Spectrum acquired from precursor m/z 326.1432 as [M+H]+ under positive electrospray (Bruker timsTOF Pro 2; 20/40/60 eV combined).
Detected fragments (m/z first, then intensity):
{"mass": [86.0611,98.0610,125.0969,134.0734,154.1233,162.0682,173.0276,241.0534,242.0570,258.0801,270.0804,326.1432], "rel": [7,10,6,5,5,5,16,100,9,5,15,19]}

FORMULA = C16H23NO4S
SMILES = CC1(C)CCN1C(=O)CCCOc1ccc(S(C)(=O)=O)cc1
